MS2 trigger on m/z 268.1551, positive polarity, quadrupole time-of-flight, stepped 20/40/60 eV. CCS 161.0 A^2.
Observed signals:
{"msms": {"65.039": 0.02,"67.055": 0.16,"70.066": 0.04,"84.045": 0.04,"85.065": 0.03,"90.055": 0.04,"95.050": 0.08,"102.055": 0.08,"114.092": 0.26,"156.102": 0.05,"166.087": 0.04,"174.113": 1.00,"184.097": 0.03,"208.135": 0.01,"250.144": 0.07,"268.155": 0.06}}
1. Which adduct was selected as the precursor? [M+H]+
2. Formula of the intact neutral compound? C14H21NO4
3. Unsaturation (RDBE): 5
4. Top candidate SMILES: O=C(O)CCN(C(=O)C1CC=CC1)C1CCOCC1
